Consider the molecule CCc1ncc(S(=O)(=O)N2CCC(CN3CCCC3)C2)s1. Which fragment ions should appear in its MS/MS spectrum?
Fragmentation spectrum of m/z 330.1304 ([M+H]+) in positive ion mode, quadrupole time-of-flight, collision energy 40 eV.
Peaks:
    (72.082,39)
    (82.066,81)
    (83.073,66)
    (84.081,859)
    (110.097,27)
    (112.022,1000)
    (124.113,29)
    (136.113,33)
    (153.139,35)
    (167.065,33)
    (175.984,817)
    (195.096,44)
    (205.011,143)
    (217.101,28)
    (259.058,63)
    (330.131,497)
Ion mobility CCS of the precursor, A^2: 174.7
